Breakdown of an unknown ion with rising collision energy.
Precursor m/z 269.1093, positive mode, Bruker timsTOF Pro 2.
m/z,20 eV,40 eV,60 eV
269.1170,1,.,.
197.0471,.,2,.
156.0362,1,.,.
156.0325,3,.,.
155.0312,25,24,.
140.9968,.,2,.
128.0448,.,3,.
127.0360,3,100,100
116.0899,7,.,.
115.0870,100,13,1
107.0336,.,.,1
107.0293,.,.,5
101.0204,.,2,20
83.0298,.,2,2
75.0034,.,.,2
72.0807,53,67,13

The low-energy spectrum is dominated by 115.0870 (C5H11N2O+), the high-energy spectrum by 127.0360 (C7H5F2+).
{"adduct": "[M+H]+", "fragments": "155.0312 C8H5F2O+; 127.0360 C7H5F2+; 115.0870 C5H11N2O+; 101.0204 C5H3F2+; 72.0807 C4H10N+", "formula": "C13H14F2N2O2", "smiles": "C=C(C)CNC(=O)NC1COc2cc(F)cc(F)c21"}
